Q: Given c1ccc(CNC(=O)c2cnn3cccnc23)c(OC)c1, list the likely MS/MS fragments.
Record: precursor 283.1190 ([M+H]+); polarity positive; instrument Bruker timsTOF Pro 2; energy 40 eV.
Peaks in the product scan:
91.0550 / 100, 93.0707 / 8, 118.0406 / 5, 121.0656 / 37, 146.0355 / 53
